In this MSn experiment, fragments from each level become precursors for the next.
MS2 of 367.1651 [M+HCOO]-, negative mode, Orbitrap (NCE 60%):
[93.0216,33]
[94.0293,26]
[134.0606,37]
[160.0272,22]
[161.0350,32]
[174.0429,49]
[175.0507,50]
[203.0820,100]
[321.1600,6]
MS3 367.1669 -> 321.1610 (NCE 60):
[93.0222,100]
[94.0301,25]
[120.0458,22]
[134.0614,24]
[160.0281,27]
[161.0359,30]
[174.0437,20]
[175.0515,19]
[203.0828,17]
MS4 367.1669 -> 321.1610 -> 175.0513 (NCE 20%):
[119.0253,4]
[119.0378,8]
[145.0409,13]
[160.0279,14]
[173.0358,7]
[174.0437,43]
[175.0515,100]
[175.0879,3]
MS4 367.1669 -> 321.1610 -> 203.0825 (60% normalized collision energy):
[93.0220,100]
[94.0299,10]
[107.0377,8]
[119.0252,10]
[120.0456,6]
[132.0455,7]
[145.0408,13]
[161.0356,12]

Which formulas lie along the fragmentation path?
C21H23N2O4- -(CH2O2)-> C20H21N2O2- -(C11H14)-> C9H7N2O2-
C21H23N2O4- -(CH2O2)-> C20H21N2O2- -(C9H10)-> C11H11N2O2-
Q: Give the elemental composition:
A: C20H22N2O2
Q: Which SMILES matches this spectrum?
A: Cc1ccccc1C1CC(N(C(=O)c2cncc(O)c2)C2CC2)C1
